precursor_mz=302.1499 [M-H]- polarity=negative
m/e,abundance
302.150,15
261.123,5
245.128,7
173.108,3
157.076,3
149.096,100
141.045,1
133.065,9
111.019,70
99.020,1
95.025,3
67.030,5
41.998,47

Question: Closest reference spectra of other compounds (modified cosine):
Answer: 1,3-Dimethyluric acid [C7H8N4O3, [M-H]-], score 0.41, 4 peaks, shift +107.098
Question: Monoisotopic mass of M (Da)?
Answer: 303.1583
Question: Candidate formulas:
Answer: C11H22ClN7O (-0.9 ppm), C12H25F3NO2P (-1.1 ppm), C9H18FN9O2 (+1.4 ppm), C16H21N3O3 (-3.7 ppm); 11 CHNOPSFCl formulas within 5 ppm
Question: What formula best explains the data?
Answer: C16H21N3O3
Question: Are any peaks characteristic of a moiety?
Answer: 41.998 = cyanate
Question: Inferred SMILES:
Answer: Cc1nonc1NC(=O)C(C)Oc1ccc(C(C)(C)C)cc1
Question: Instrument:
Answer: Orbitrap ID-X, MSn scans merged into one pseudo-MS2
Question: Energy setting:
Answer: merged NCE 20/30/40/60
